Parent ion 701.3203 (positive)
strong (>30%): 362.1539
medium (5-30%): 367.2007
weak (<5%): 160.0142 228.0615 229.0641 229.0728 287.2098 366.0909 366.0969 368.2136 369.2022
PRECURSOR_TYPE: [2M+Na]+
Assigned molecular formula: C18H23F2NO3
Which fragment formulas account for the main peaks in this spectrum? 362.1539 C18H23F2NNaO3+
Substructures: amide; alcohol; benzene ring; piperidine; aryl fluoride
Any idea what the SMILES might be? O=C(COc1cc(F)cc(F)c1)N1CCC(O)C(C2CCCC2)C1
Instrument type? Bruker timsTOF Pro 2
Energy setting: 60 eV
CCS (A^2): 262.3
